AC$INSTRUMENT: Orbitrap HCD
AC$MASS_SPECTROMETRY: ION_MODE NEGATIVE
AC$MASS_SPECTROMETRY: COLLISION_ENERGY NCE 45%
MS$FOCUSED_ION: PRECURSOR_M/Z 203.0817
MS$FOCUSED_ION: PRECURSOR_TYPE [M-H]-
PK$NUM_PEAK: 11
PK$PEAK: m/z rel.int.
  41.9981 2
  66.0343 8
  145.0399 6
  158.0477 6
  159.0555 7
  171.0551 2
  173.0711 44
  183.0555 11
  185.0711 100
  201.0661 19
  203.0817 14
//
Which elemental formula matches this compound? C11H12N2O2. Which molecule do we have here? Pegamine. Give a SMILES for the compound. OCCCc1nc(O)c2ccccc2n1.
